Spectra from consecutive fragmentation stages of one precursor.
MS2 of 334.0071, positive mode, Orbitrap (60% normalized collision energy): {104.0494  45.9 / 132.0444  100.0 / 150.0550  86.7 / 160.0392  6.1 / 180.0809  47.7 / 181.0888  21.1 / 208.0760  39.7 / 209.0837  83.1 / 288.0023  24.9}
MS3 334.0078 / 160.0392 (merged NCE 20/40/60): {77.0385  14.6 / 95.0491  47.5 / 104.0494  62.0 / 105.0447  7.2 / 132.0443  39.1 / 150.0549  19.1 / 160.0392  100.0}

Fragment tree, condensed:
C15H13BrNO3+, minus C6H7BrO gives C9H6NO2+
Q: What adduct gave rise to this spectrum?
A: [M+H]+
Q: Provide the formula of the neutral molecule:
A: C15H12BrNO3
Q: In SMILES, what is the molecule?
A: Nc1c(CC(=O)O)cccc1C(=O)c1ccc(Br)cc1
Q: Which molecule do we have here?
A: Bromfenac
